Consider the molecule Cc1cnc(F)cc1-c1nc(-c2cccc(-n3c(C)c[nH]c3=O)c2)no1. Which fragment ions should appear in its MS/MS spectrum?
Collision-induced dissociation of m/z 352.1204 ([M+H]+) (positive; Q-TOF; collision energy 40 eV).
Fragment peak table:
138.036 100
110.041 85 C6H5FN+
83.030 13
199.075 5
90.035 3
126.036 2
214.085 2
CCS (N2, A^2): 191.4
